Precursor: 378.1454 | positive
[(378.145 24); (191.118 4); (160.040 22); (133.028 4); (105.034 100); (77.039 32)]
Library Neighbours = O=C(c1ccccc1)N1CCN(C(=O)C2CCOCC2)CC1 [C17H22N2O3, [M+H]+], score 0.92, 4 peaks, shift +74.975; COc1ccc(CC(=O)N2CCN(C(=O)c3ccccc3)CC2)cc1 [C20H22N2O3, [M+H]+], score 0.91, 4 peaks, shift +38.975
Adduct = [M+H]+
Candidate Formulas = C21H19N3O4 (+1.5 ppm), C17H23F3NO3P (+3.6 ppm), C10H27N5O6S2 (-5.7 ppm), C11H23N9O2S2 (-9.3 ppm); 107 CHNOPSFCl formulas within 10 ppm
Formula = C21H19N3O4
Fragments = 191.118 C11H15N2O+, 160.040 C9H6NO2+, 133.028 C8H5O2+, 105.034 C7H5O+, 77.039 C6H5+
Smiles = O=C(CN1C(=O)c2ccccc2C1=O)N1CCN(C(=O)c2ccccc2)CC1
Instrument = Bruker timsTOF Pro 2
Collision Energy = 20/40/60 eV combined
Ccs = 187.4
